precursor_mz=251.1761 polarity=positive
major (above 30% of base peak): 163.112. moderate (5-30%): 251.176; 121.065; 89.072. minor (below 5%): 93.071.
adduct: [M+H]+
neutral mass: 250.1681
formula: C14H22N2O2
fragments: 163.112 C11H15O+, 121.065 C8H9O+, 89.072 C3H9N2O+
smiles: CCNC(=O)NC(C)c1cccc(OC(C)C)c1
instrument: Bruker timsTOF Pro 2
collision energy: 20 eV
ccs: 163.3
